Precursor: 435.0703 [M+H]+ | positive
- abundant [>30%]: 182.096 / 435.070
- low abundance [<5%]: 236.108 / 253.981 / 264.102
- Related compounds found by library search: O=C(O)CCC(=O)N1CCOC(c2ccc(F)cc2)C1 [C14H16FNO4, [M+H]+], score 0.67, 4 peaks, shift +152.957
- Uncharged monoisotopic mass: 434.0630
- Which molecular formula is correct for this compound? C23H19BrN2O2
- Which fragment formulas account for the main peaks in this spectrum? 264.102 C17H14NO2+, 182.096 C13H12N+
- Structure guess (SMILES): O=C(Nc1ccccc1Br)C1CC(=O)N(c2ccc3c4c(cccc24)CC3)C1
- Instrument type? Orbitrap ID-X
- Collision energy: NCE 20
